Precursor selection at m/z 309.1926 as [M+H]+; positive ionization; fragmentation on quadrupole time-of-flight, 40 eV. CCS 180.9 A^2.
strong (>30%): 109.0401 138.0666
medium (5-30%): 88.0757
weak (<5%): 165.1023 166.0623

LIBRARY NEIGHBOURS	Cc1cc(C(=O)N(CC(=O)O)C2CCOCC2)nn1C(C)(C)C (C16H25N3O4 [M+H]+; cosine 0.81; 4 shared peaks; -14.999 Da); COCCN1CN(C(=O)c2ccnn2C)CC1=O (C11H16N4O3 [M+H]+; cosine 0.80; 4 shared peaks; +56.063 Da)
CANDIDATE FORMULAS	C15H24N4O3 (+1.6 ppm), C13H26F2N4S (+2.3 ppm), C15H32O2S2 (+3.1 ppm), C13H29N2O4P (-3.8 ppm); 14 CHNOPSFCl formulas within 10 ppm
FORMULA	C15H24N4O3
FRAGMENTS	165.1023 C9H13N2O+; 138.0666 C6H8N3O+; 109.0401 C5H5N2O+; 88.0757 C4H10NO+
SMILES	Cc1cc(C(=O)NCC(=O)N2CCOCC2)nn1C(C)(C)C
NAME	1-tert-butyl-5-methyl-N-[2-(morpholin-4-yl)-2-oxoethyl]-1H-pyrazole-3-carboxamide
